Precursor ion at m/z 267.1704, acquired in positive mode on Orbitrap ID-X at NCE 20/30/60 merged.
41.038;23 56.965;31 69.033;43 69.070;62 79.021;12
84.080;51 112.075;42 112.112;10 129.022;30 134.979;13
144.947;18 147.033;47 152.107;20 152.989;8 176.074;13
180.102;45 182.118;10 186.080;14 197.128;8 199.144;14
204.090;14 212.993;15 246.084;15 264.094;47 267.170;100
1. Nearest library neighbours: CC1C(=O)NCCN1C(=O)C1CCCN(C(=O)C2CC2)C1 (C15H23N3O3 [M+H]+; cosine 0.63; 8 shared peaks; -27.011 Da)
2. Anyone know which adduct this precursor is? [M+H-H2O]+
3. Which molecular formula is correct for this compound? C14H24N2O4
4. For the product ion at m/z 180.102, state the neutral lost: C4H9NO
5. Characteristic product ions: 84.080 = tetrahydropyridinium (piperidine type)
6. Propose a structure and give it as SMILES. CC(O)(CO)CNC(=O)C1CCCN(C(=O)C2CC2)C1
